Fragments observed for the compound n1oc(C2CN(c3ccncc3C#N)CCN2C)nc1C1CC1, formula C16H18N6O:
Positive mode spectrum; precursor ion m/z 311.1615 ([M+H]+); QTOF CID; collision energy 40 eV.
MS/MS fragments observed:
strong, over 30% at m/z 82.0659 [C5H8N+]	120.0564 [C6H6N3+]	132.0568 [C7H6N3+]	146.0719 [C8H8N3+]	158.0718 [C9H8N3+]	186.0905	201.1141 [C11H13N4+].
medium, 5 to 30% at m/z 105.0452 [C6H5N2+]	118.0531 [C7H6N2+]	119.0607 [C7H7N2+]	160.0871 [C9H10N3+]	185.0828 [C10H9N4+].
Ion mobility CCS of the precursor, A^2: 174.1
